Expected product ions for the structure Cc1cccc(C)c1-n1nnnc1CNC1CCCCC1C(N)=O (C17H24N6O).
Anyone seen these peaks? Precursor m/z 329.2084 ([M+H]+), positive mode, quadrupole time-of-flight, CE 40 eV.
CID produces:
[67.054] 0.02
[77.038] 0.04
[79.054] 0.14
[81.070] 1.00
[83.085] 0.05
[93.070] 0.13
[95.049] 0.25
[95.086] 0.16
[108.080] 0.03
[109.065] 0.15
[110.097] 0.91
[126.092] 0.14
[138.092] 0.73
[155.118] 0.11
[159.092] 0.07
